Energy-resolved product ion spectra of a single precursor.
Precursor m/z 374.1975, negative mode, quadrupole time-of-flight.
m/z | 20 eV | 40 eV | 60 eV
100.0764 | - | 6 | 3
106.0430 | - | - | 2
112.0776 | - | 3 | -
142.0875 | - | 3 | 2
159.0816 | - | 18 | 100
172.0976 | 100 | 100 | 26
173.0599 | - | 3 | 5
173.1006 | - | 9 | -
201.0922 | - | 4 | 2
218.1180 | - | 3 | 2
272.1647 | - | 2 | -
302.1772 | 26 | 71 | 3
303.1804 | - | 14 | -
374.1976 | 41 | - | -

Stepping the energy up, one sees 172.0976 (C8H14NO3-) lose its lead to 159.0816 (C11H11O-).
1. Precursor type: [M-H]-
2. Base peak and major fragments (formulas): 302.1772 C18H24NO3-; 172.0976 C8H14NO3-; 159.0816 C11H11O-
3. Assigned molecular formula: C21H29NO5
4. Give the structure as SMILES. COc1ccc2c(c1)CCCC2CC(=O)N(CCC(=O)O)C1CCOCC1
